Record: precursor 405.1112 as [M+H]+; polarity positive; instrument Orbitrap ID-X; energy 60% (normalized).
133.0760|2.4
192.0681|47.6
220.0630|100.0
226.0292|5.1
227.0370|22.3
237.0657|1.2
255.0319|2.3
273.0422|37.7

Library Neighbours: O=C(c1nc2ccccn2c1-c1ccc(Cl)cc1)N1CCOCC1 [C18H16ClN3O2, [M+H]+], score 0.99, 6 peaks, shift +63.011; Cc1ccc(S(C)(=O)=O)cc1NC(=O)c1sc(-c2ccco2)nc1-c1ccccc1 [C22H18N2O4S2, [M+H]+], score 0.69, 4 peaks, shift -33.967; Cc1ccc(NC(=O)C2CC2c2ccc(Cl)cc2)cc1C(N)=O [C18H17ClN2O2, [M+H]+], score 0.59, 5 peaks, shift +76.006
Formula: C22H17ClN4O2
Groups: amide; benzene ring; pyridine; imidazole; aryl chloride
Smiles: c1(-c2ccc(Cl)cc2)c(C(=O)Nc2ccc(NC(C)=O)cc2)nc2ccccn12
Name: 3-(4-CHLOROPHENYL)-N-(4-ACETAMIDOPHENYL)IMIDAZO[1,2-A]PYRIDINE-2-CARBOXAMIDE
